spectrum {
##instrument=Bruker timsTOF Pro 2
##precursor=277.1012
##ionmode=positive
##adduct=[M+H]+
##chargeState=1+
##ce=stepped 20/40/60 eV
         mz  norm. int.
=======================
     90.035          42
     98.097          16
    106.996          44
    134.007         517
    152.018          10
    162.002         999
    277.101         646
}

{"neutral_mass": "276.0932", "precursor_ion": "C14H17N2O2S+", "fragments": "162.002 C8H4NOS+; 134.007 C7H4NS+; 90.035 C6H4N+", "formula": "C14H16N2O2S", "rdbe": "8", "groups": "amide; alcohol; benzene ring; pyrrolidine; thiazole", "smiles": "C1(CO)CN(C(=O)c2ccc3ncsc3c2)CC1C"}
